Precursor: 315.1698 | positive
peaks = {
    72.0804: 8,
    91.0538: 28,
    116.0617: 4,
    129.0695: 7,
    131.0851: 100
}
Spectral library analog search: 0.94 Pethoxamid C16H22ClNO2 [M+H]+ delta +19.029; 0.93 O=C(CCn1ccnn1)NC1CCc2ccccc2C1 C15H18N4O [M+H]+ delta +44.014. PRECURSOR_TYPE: [M+H]+. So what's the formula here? C18H22N2O3. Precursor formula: C18H23N2O3+. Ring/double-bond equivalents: 9. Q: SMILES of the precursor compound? CCCN(Cc1nc(C(=O)O)co1)C1CCc2ccccc2C1. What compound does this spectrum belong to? 2-{[propyl(1,2,3,4-tetrahydronaphthalen-2-yl)amino]methyl}-1,3-oxazole-4-carboxylic acid. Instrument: Orbitrap ID-X. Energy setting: NCE 60.
